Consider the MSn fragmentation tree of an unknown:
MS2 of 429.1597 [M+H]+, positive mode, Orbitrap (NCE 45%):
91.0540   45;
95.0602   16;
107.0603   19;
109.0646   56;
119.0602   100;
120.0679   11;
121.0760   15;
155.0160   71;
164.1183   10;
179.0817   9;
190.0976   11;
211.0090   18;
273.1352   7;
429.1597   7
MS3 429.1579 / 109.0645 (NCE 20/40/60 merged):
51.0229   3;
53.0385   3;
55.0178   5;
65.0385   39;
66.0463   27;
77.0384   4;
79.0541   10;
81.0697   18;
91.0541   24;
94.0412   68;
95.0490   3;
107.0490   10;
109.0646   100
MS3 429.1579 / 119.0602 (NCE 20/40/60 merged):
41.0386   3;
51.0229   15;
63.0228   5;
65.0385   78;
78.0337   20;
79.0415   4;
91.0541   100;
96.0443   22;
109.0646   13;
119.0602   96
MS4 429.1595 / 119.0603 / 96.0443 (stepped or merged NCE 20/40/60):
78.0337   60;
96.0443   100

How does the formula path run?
C21H25N4O4S+, minus C14H16N4O3S gives C7H9O+
C21H25N4O4S+, minus C14H18N2O4S gives C7H7N2+
formula: C21H24N4O4S
smiles: Cc1ccc(S(=O)(=O)N2C(=O)CCC2C(=O)N2CCN(c3ccccn3)CC2)cc1
name: 1-(4-METHYLBENZENESULFONYL)-5-[4-(PYRIDIN-2-YL)PIPERAZINE-1-CARBONYL]PYRROLIDIN-2-ONE
